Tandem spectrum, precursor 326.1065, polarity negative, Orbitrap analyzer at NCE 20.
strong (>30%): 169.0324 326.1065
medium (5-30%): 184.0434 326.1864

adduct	[M-H]-
candidate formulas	C13H23F2NO2S2 (-0.2 ppm), C15H21NO5S (-0.8 ppm), C10H20Cl2FN7 (-1.1 ppm), C16H14FN5O2 (+1.9 ppm); 22 CHNOPSFCl formulas within 5 ppm
formula	C15H21NO5S
smiles	CCc1ccccc1S(=O)(=O)NC(CC1CCOC1)C(=O)O
